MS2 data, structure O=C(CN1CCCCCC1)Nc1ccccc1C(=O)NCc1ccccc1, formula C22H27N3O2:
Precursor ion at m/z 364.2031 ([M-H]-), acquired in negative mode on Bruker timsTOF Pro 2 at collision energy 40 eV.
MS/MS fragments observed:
#m/e,Relative intensity,label
92.0510,0.30,C6H6N-
104.0507,0.12,C7H6N-
132.0446,0.02,C8H6NO-
208.0761,0.06,C14H10NO-
225.1033,1.00,C14H13N2O-
231.1471,0.02,
